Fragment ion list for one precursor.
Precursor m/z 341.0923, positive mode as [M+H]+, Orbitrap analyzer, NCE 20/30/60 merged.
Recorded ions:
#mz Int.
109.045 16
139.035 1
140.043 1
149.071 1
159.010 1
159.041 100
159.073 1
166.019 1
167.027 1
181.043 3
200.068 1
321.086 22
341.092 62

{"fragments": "321.086 C16H15F2N2OS+; 159.041 C8H6F3+; 109.045 C7H6F+", "formula": "C16H15F3N2OS", "rdbe": "9", "smiles": "O=c1nc(SCc2ccc(C(F)(F)F)cc2)c2c([nH]1)CCCC2", "name": "4-({[4-(trifluoromethyl)phenyl]methyl}sulfanyl)-1,2,5,6,7,8-hexahydroquinazolin-2-one"}
